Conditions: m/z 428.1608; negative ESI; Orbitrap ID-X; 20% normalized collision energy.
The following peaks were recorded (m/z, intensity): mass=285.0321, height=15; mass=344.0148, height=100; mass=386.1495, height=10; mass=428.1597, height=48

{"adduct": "[M-H]-", "neutral_mass": "429.1689", "candidate_formulas": "C13H23F4N9OS (-0.4 ppm), C25H23N3O4 (-1.8 ppm), C28H25ClFN (+4.9 ppm); 78 CHNOPSFCl formulas within 5 ppm", "formula": "C25H23N3O4", "groups": "amide; methoxy; benzene ring; pyridine; furan", "smiles": "COc1ccc(-c2cc(C(=O)NN=C(C)c3ccc(C)o3)c3ccccc3n2)c(OC)c1"}
